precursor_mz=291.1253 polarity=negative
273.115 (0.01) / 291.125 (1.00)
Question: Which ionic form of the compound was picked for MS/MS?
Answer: [M-H]-
Question: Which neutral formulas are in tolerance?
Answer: C17H16N4O (+0.6 ppm), C9H17F5N4O (+1.1 ppm), C11H21ClF4N2 (-1.2 ppm); 10 CHNOPSFCl formulas within 5 ppm
Question: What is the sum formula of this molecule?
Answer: C17H16N4O
Question: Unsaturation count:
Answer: 12
Question: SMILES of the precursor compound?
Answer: Cc1cc(C)cc(C(=O)Nc2ccccc2-c2ncn[nH]2)c1
Question: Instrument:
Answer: Orbitrap ID-X
Question: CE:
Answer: NCE 20%
